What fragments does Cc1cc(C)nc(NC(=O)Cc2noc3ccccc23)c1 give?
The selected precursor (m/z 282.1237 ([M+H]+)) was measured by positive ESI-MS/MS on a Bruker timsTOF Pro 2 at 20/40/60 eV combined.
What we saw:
m/z | rel_int | annotation
77.0394 | 24.1 | C6H5+
79.0550 | 16.6 | 
102.0343 | 2.5 | C7H4N+
104.0500 | 5.0 | C7H6N+
106.0658 | 50.2 | C7H8N+
122.0844 | 3.0 | C7H10N2+
123.0924 | 100.0 | C7H11N2+
132.0450 | 11.3 | C8H6NO+
149.0718 | 83.3 | C8H9N2O+
160.0405 | 8.4 | C9H6NO2+
264.1141 | 4.9 | C16H14N3O+
282.1244 | 91.6 | C16H16N3O2+
CCS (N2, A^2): 165.5
